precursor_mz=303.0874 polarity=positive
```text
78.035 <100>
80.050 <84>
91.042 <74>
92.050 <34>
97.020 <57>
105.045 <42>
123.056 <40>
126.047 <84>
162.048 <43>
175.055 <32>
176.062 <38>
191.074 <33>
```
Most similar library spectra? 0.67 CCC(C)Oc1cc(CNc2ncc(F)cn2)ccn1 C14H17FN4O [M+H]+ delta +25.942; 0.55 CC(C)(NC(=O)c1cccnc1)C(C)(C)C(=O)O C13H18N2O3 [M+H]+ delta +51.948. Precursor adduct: [M+H]+. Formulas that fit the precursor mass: C12H10F4N4O (+3.5 ppm), C10H15FN6S2 (+5.8 ppm), C13H6N10 (+8.1 ppm); 55 CHNOPSFCl formulas within 10 ppm. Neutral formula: C12H10F4N4O. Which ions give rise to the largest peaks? 123.056 C6H7N2O+, 97.020 C4H2FN2+, 92.050 C6H6N+. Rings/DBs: 8. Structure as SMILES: Fc1cnc(NCc2ccnc(OCC(F)(F)F)c2)nc1. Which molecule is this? 5-fluoro-N-{[2-(2,2,2-trifluoroethoxy)pyridin-4-yl]methyl}pyrimidin-2-amine. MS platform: Bruker timsTOF Pro 2. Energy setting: 60 eV.
